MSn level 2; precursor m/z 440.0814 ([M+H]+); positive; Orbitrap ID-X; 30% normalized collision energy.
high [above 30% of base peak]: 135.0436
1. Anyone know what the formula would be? C22H15ClFN3O4
2. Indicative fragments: 135.0436 = methylenedioxybenzyl or methoxybenzoyl
3. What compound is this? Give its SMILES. O=c1c2ncccc2n(Cc2c(F)cccc2Cl)c(=O)n1Cc1ccc2c(c1)OCO2
